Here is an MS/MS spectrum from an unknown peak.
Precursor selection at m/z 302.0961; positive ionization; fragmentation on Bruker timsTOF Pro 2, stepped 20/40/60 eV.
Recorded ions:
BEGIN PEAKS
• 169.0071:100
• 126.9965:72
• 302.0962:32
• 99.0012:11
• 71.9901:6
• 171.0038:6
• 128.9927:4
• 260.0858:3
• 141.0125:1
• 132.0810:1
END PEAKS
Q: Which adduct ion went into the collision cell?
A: [M+H]+
Q: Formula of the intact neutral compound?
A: C15H15N3O2S
Q: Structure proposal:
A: CC(=O)Nc1nc(C(=O)N2c3ccccc3CC2C)cs1
